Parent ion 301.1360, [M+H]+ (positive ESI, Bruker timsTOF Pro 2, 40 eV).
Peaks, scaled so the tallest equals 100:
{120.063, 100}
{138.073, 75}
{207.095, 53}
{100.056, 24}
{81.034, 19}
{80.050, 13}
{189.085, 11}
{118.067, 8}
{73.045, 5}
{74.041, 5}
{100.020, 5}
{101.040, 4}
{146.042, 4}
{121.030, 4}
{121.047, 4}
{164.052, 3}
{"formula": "C14H18F2N2O3", "smiles": "O=C(NCCOc1ccccc1)N1CC(F)(F)CC1CO"}
